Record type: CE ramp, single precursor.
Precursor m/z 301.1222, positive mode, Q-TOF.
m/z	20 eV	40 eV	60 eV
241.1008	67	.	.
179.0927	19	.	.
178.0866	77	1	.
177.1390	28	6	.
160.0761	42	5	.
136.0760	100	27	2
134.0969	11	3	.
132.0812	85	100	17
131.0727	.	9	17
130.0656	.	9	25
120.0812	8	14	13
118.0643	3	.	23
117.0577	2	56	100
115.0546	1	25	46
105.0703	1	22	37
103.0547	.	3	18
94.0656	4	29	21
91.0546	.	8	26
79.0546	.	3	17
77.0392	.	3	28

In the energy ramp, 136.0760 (C8H10NO+) starts as the base peak and 117.0577 (C8H7N+) ends as it.
Adduct: [M+H]+
Fragments: 241.1008 C11H17N2O2S+; 178.0866 C10H12NO2+; 160.0761 C10H10NO+; 136.0760 C8H10NO+; 134.0969 C9H12N+; 132.0812 C9H10N+; 131.0727 C9H9N+; 130.0656 C9H8N+
Formula: C13H20N2O4S
Smiles: CCN(C)S(=O)(=O)Nc1ccc(C(C)CC(=O)O)cc1
